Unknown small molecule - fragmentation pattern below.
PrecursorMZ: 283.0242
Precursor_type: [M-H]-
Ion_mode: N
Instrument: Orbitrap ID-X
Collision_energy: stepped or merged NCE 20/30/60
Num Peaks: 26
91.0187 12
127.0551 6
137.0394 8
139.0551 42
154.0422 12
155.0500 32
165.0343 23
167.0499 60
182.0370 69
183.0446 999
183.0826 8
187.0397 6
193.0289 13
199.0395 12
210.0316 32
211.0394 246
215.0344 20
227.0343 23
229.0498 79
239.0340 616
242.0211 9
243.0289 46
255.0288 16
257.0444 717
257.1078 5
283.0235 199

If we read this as [M-H]-, the neutral should be 283.0242 + 1.0073 = 284.0315 Da.
Even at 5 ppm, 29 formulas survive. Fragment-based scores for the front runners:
C13H10F2O3S -1.4 ppm, 74%
C15H8O6 -2.2 ppm, 74%
C8H14ClN2O5P -5.0 ppm, 73%
Equal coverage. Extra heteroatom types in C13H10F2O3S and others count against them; C15H8O6 stands (-2.2 ppm, RDBE 12).
Fragment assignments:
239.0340 C14H7O4-, loss of carbon dioxide (CO2)
211.0394 C13H7O3-, loss of C2O3
210.0316 C13H6O3-, loss of C2HO3
183.0446 C12H7O2-, loss of C3O4
182.0370 C12H6O2-, loss of C3HO4
167.0499 C12H7O-, loss of C3O5
Rough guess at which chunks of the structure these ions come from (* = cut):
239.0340 *c1cc(O)c2c(c1)C(=O)c1cccc(O)c1C2=O
Answer: Rhein; C15H8O6; O=C(O)c1cc(O)c2c(c1)C(=O)c1cccc(O)c1C2=O
Molecule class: Anthracenecarboxylic acids and derivatives
Which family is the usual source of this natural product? Polygonaceae
